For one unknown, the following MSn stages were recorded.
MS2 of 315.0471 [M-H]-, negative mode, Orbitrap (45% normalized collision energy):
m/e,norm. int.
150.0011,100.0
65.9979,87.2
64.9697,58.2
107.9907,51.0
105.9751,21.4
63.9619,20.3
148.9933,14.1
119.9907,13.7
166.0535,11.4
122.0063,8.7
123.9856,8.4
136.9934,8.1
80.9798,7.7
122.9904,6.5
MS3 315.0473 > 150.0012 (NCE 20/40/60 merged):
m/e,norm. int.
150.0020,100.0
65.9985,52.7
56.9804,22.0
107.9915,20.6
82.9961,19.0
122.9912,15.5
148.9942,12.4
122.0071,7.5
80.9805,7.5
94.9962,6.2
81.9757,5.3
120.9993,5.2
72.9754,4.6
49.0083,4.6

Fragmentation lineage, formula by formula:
C12H15N2O4S2- -(C5H11NO3S)-> C7H4NOS-
FORMULA: C12H16N2O4S2
NAME: N-(3-ethoxypropyl)-4-(1,2-oxazol-5-yl)thiophene-2-sulfonamide
SMILES: O(CC)CCCNS(=O)(=O)c1cc(-c2ccno2)cs1
